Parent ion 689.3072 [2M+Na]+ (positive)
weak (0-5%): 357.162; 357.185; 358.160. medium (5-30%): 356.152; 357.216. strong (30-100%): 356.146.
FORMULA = C18H23NO5
FRAGMENTS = 356.146 C18H23NNaO5+
INSTRUMENT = Bruker timsTOF Pro 2
COLLISION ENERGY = 20 eV
CCS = 252.1
